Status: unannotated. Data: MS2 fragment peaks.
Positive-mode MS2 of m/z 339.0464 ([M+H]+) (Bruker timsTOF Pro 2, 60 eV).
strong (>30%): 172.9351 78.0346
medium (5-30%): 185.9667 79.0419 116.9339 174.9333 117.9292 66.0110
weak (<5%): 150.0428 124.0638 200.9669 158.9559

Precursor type [M+H]+; M(neutral) = 339.0464 - 1.0073 = 338.0391 Da.
The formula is C13H15BrN4O2 (+3.8 ppm, RDBE 8).
Annotated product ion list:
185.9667 C5H5BrN3+, loss of C8H11NO2
172.9351 C4H2BrN2O+, loss of C9H14N2O
150.0428 C7H6N2O2+, loss of C6H10BrN2
124.0638 C6H8N2O+, loss of C7H8BrN2O
79.0419 C5H5N+, loss of C8H11BrN3O2
78.0346 C5H4N+, loss of C8H12BrN3O2
Explained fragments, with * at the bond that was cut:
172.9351 *C(=O)c1c(Br)cnn1*
79.0419 *c1cccnc1*
78.0346 *c1cccnc1*
The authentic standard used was 4-bromo-1-ethyl-N-(3-methoxypyridin-2-yl)-N-methyl-1H-pyrazole-5-carboxamide, C13H15BrN4O2, SMILES COc1cccnc1N(C)C(=O)c1c(Br)cnn1CC.
